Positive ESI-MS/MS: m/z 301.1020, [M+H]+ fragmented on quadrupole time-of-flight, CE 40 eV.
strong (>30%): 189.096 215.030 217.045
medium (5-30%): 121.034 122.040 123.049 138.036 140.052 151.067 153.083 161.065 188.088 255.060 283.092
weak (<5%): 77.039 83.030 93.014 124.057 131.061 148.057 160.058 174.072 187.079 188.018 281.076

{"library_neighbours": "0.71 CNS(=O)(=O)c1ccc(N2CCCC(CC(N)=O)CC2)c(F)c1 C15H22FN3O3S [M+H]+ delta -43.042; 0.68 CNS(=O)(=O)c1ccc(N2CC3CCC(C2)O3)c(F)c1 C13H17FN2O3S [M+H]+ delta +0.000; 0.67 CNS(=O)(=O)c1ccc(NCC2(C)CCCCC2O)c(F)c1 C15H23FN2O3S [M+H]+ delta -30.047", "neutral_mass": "300.0944", "candidate_formulas": "C13H17FN2O3S (+1.1 ppm), C15H18ClFO3 (+6.2 ppm), C9H17FN2O8 (-7.2 ppm), C10H21O8P (-8.9 ppm); 48 CHNOPSFCl formulas within 10 ppm", "formula": "C13H17FN2O3S", "fragments": "283.092 C13H16FN2O2S+; 217.045 C8H10FN2O2S+; 215.030 C8H8FN2O2S+", "smiles": "CNS(=O)(=O)c1ccc(N2CC(O)C3(CC3)C2)c(F)c1"}
